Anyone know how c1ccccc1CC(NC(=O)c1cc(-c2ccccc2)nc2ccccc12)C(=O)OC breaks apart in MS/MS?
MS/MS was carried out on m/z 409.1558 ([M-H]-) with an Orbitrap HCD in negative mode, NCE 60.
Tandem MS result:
241.0752 100 C17H9N2-
204.0802 95 C15H10N-
259.0855 35 C17H11N2O-
242.0829 34
41.9979 22 CNO-
116.0495 21 C8H6N-
243.0910 16 C17H11N2-
72.9923 13
203.0724 10
216.0804 9 C16H10N-
222.0912 8
44.9976 8 CHO2-
215.0722 7
258.0776 7 C17H10N2O-
287.0808 6 C18H11N2O2-
